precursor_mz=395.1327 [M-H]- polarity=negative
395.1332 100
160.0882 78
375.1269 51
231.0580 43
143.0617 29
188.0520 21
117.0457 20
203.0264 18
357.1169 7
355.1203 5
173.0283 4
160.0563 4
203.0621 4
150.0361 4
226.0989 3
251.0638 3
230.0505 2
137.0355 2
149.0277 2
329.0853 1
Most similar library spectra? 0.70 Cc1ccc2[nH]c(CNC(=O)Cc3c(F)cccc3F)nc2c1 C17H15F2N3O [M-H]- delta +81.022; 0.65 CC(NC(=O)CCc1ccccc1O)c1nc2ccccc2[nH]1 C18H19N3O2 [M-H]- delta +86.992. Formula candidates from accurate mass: C21H18F2N4O2 (+0.5 ppm), C26H21ClN2 (+1.6 ppm), C21H21FN4OS (-5.1 ppm); 149 CHNOPSFCl formulas within 10 ppm. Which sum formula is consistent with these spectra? C21H18F2N4O2. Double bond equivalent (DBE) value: 14. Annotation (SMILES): CC(NC(=O)CCc1ncc(-c2c(F)cccc2F)o1)c1nc2ccccc2[nH]1. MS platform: Bruker timsTOF Pro 2. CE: 20/40/60 eV combined. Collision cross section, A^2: 183.0.
